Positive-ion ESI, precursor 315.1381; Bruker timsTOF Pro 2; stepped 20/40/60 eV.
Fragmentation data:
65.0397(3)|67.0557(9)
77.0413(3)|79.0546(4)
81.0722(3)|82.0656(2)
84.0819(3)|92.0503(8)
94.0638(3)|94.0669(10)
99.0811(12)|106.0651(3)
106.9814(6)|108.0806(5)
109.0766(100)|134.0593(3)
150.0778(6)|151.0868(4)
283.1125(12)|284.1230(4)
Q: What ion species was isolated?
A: [M+H]+
Q: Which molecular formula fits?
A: C14H22N2O4S
Q: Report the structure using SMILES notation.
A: COC1(c2noc(CS(=O)(=O)C3CCCC3)n2)CCCC1
Q: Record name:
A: 5-[(cyclopentanesulfonyl)methyl]-3-(1-methoxycyclopentyl)-1,2,4-oxadiazole
